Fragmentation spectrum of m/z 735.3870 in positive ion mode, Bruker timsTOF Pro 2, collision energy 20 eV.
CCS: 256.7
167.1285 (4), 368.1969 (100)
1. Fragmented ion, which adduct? [2M+H]+
2. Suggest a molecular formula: C21H25N3O3
3. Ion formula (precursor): C42H51N6O6+
4. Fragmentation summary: 368.1969 C21H26N3O3+
